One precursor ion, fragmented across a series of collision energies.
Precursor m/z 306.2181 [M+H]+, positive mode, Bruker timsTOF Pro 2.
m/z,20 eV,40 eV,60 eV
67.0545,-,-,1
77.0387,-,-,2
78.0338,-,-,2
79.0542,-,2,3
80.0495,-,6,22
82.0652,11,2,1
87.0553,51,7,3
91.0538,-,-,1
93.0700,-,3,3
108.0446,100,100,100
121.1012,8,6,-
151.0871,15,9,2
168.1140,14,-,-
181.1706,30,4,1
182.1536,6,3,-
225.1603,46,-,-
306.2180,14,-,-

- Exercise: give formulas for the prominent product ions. 225.1603 C12H21N2O2+, 181.1706 C11H21N2+, 168.1140 C8H14N3O+, 151.0871 C8H11N2O+, 108.0446 C6H6NO+, 87.0553 C3H7N2O+, 82.0652 C5H8N+, 80.0495 C5H6N+
- Elemental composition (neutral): C17H27N3O2
- Identify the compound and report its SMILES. Cn1cccc1C(=O)NCCNC(=O)CCC1CCCCC1
